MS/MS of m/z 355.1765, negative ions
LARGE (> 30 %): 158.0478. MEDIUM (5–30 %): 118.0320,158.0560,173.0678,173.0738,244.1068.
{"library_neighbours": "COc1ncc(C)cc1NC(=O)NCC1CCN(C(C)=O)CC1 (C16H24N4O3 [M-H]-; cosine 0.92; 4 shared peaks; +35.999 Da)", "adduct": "[M-H]-", "formula": "C19H24N4O3", "precursor_ion": "C19H23N4O3-", "smiles": "COc1ccc(-n2ccc(CNC(=O)CCNC(=O)C3CC3C)n2)cc1", "name": "N-{[1-(4-methoxyphenyl)-1H-pyrazol-3-yl]methyl}-3-[(2-methylcyclopropyl)formamido]propanamide", "instrument": "Bruker timsTOF Pro 2", "collision_energy": "40 eV", "ccs": "199.3"}
